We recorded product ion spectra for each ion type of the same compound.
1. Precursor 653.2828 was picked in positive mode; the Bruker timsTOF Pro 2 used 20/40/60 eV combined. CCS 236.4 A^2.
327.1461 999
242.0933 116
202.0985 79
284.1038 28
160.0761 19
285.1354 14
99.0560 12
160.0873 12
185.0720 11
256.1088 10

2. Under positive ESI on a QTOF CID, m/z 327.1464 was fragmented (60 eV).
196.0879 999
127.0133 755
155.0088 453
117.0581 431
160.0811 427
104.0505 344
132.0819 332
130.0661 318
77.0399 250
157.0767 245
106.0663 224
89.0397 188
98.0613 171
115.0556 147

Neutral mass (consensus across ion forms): 326.1378 from 653.2828 as [2M+H]+, 326.1391 from 327.1464 as [M+H]+
Question: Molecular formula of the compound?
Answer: C17H18N4O3
Question: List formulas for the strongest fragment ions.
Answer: from the [2M+H]+ precursor, 327.1461 C17H19N4O3+, 242.0933 C13H12N3O2+, 202.0985 C11H12N3O+
Question: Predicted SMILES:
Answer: c1ccccc1N1CC(c2noc(C3CC(=O)N(C)C3)n2)CC1=O
